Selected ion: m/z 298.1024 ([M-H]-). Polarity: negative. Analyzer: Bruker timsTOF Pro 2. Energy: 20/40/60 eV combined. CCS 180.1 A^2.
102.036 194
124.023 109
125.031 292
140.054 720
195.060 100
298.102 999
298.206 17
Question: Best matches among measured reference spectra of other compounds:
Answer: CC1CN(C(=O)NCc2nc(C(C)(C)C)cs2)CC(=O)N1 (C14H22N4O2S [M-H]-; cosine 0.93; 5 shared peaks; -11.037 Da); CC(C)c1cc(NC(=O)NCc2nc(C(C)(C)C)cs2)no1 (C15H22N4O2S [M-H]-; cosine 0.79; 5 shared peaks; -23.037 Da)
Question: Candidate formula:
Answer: C16H17N3OS
Question: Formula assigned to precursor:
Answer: C16H16N3OS-
Question: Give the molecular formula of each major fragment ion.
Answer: 195.060 C9H11N2OS-, 140.054 C7H10NS-, 125.031 C6H7NS-, 124.023 C6H6NS-, 102.036 C7H4N-
Question: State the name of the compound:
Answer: N-[(4-tert-butyl-1,3-thiazol-2-yl)methyl]-4-cyanobenzamide
Question: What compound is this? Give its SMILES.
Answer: CC(C)(C)c1csc(CNC(=O)c2ccc(C#N)cc2)n1
